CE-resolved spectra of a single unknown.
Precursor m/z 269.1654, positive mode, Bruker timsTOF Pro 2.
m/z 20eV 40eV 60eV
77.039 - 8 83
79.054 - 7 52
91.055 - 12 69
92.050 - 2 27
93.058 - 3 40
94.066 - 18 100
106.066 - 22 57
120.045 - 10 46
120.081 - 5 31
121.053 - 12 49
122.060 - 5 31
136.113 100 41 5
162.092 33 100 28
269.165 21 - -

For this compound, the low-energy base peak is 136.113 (C9H14N+) and the high-energy base peak is 94.066 (C6H8N+).
Name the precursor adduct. [M+H]+. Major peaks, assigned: 162.092 C10H12NO+, 136.113 C9H14N+, 122.060 C7H8NO+, 121.053 C7H7NO+, 120.081 C8H10N+, 120.045 C7H6NO+, 106.066 C7H8N+, 94.066 C6H8N+. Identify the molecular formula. C17H20N2O. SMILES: Cc1ccc(NC(=O)c2cc(C)n(C3CC3)c2C)cc1.
